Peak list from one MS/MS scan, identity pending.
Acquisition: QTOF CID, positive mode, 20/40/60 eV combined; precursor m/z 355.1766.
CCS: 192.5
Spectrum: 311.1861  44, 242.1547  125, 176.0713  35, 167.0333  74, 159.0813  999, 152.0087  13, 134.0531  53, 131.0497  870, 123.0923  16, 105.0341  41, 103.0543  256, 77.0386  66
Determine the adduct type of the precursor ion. [M+H]+
Neutral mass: 354.1692
Proposed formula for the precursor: C19H23N4O3+
Which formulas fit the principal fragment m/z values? 242.1547 C16H20NO+, 159.0813 C11H11O+, 131.0497 C9H7O+, 103.0543 C8H7+, 77.0386 C6H5+
Formula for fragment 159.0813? C11H11O+
m/z 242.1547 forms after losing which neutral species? C3H3N3O2
Anything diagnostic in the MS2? 105.0341 = benzoyl, 77.0386 = phenyl
State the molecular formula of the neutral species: C19H22N4O3
Rings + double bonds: 11
functional_groups: carboxylic acid; amide; benzene ring; piperidine
SMILES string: O=C(O)c1cn(C2CCN(C(=O)c3ccc(C4CCC4)cc3)CC2)nn1
